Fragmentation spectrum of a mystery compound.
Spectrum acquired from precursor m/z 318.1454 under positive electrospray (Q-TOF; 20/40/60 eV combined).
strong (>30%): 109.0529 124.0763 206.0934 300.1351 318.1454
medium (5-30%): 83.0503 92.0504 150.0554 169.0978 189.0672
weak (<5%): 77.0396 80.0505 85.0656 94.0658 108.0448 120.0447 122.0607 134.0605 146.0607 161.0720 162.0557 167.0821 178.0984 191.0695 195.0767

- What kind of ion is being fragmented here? [M+H]+
- Based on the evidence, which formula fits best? C16H19N3O4
- Putative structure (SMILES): COc1ccccc1NC(=O)Cc1noc(C2CCOCC2)n1
